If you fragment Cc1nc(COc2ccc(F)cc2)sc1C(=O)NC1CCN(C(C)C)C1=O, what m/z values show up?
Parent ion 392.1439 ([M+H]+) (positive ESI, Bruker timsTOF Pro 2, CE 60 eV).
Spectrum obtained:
peak_mz Abundance
68.979 0.14
69.987 0.47
70.995 0.04
71.982 0.03
84.044 0.13
109.045 0.07
111.014 1.00
113.009 0.04
125.040 0.07
139.009 0.95
141.005 0.05
178.066 0.04
188.050 0.02
189.058 0.03
207.014 0.03
222.040 0.03
Ion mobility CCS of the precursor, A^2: 201.4
